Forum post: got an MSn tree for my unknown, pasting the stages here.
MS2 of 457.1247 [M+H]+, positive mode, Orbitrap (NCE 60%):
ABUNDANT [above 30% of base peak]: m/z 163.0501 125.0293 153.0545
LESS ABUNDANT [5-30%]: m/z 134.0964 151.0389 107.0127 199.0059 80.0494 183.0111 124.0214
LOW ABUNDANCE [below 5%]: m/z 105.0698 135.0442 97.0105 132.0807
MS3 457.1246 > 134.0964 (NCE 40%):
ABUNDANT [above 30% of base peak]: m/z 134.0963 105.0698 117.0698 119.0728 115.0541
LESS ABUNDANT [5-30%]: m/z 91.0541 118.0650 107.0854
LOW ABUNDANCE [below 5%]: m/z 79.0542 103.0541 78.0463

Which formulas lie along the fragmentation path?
C23H25N2O4S2+ -(C14H13NO4S2)-> C9H12N+
Formula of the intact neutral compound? C23H24N2O4S2. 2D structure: O=S(=O)(NCC(c1ccsc1)N1CCc2ccccc2C1)c1ccc2c(c1)OCCO2.
